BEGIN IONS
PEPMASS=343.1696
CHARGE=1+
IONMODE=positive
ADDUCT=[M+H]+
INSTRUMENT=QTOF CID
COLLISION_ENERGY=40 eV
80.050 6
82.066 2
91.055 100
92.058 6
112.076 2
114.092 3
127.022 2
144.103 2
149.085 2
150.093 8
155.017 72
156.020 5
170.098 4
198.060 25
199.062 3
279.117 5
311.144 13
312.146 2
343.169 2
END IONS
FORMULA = C16H26N2O4S
SMILES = COCC1CC(OC)CN1Cc1cccc(S(=O)(=O)N(C)C)c1
